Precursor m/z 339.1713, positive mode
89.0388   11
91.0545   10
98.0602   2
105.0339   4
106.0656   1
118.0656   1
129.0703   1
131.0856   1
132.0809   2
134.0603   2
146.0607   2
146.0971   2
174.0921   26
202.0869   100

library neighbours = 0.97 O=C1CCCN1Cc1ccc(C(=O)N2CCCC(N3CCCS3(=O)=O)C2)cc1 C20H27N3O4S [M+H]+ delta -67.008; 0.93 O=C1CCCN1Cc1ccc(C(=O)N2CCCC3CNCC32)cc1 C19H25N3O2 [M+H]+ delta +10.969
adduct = [M+H]+
formula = C20H22N2O3
fragments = 202.0869 C12H12NO2+; 174.0921 C11H12NO+; 89.0388 C7H5+
rdbe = 11
groups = amide; lactam; methoxy; benzene ring
smiles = COc1ccc(C)cc1NC(=O)c1ccc(CN2CCCC2=O)cc1
instrument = Bruker timsTOF Pro 2
collision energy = 40 eV
ccs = 190.4
